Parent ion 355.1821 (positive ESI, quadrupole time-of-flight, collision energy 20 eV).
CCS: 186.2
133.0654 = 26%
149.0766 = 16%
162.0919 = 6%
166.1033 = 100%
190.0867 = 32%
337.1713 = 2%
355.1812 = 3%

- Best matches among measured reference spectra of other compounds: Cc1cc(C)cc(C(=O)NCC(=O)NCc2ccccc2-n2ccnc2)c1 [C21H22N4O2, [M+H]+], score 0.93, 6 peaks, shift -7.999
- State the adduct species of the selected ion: [M+H]+
- neutral_monoisotopic_mass: 354.1744
- Molecular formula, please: C21H23FN2O2
- Interpreted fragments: 190.0867 C11H12NO2+, 166.1033 C10H13FN+, 162.0919 C10H12NO+, 149.0766 C10H10F+
- How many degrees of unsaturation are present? 11
- Top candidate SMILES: Cc1cc(C)cc(C(=O)NCC(=O)N2CCCC2c2ccc(F)cc2)c1
- Identify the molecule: N-{2-[2-(4-fluorophenyl)pyrrolidin-1-yl]-2-oxoethyl}-3,5-dimethylbenzamide
